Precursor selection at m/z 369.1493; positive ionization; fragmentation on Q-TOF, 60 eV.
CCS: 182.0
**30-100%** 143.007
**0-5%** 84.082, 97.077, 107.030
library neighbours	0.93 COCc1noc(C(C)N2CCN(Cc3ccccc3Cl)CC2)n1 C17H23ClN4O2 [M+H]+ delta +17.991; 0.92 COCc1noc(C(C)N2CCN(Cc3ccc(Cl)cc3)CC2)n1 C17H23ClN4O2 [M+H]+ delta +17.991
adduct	[M+H]+
candidate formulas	C17H22ClFN4O2 (+1.3 ppm), C23H22F2S (+2.7 ppm), C12H24F4N2O4S (+7.4 ppm); 97 CHNOPSFCl formulas within 10 ppm
formula	C17H22ClFN4O2
smiles	COCc1noc(C(C)N2CCN(Cc3ccc(F)cc3Cl)CC2)n1
